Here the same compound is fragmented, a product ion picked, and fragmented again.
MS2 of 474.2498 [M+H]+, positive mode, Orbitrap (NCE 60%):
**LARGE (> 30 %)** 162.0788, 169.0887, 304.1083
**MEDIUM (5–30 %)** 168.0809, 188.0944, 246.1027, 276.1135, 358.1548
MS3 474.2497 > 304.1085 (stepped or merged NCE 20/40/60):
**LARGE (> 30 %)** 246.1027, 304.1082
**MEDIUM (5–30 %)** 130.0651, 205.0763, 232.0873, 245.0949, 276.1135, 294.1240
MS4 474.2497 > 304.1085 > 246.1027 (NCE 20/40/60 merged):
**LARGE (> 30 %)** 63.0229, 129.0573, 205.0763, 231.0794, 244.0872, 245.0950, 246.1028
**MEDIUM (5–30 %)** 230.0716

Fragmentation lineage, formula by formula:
C27H32N5O3+ -(C9H18N2O)-> C18H14N3O2+ -(C2H2O2)-> C16H12N3+
Q: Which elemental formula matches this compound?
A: C27H31N5O3
Q: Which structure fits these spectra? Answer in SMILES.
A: COc1cc(C(=O)N2CCC(O)C(N)C2)cc2nc(-c3cc4ccccc4n3CC3CC3)n(C)c12
